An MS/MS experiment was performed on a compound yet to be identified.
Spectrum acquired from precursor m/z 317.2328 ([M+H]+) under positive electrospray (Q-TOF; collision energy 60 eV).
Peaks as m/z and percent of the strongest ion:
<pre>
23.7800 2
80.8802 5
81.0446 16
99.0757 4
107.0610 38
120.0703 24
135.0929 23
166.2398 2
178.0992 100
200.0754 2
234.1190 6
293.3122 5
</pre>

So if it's [M+H]+, the molecule itself is 317.2328 - 1.0073 = 316.2255 Da.
Accurate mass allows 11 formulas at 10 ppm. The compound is C18H28N4O (-2.5 ppm, 7 rings plus double bonds).
My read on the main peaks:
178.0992 C9H12N3O+, loss of C9H17N
135.0929 C8H11N2+, loss of C10H18N2O
120.0703 C7H8N2+, loss of C11H21N2O
107.0610 C6H7N2+, loss of C12H22N2O
81.0446 C4H5N2+, loss of C14H24N2O
Assign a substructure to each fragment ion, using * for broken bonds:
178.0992 *C(=O)NCc1cnc2n1CCCC2
135.0929 *Cc1cnc2n1CCCC2
120.0703 *c1cnc2n1CCCC2
This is N-({5H,6H,7H,8H-imidazo[1,2-a]pyridin-3-yl}methyl)-2-azaspiro[4.5]decane-2-carboxamide (C18H28N4O): C12(CCCCC1)CCN(C(=O)NCc1cnc3n1CCCC3)C2
Remember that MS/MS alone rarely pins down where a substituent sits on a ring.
